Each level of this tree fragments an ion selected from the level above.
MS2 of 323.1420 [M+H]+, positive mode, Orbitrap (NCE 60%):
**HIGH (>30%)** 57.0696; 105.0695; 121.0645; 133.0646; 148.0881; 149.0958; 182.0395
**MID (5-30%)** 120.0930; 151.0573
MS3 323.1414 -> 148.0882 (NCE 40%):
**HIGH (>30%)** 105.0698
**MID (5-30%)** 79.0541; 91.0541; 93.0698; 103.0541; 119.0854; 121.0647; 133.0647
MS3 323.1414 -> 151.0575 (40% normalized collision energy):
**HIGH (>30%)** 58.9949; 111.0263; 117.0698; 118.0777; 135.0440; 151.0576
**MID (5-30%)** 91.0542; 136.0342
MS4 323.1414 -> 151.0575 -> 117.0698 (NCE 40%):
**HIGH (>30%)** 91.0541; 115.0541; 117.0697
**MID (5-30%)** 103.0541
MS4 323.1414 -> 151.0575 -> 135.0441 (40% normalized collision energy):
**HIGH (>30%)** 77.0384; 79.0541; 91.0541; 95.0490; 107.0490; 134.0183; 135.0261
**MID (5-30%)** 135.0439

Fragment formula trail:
C16H23N2O3S+ -(C6H11N2O2S)-> C10H12O+
C16H23N2O3S+ -(C7H12N2O3)-> C9H11S+ -(H2S)-> C9H9+
{"formula": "C16H22N2O3S", "smiles": "O(CC)c1ccc(C(C)(C)C)cc1S(=O)(=O)n1ccc(C)n1"}
